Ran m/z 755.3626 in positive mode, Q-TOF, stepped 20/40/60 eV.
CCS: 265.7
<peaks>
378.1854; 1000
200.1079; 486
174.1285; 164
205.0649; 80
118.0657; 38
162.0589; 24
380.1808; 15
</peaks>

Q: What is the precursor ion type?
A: [2M+H]+
Q: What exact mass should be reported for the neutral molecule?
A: 377.1773
Q: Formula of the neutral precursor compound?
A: C19H27N3O3S
Q: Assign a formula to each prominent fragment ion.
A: 200.1079 C13H14NO+; 174.1285 C12H16N+; 118.0657 C8H8N+
Q: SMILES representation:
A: CC(C)(C)c1ccc2cc(C(=O)NC3CCCN(S(C)(=O)=O)C3)[nH]c2c1
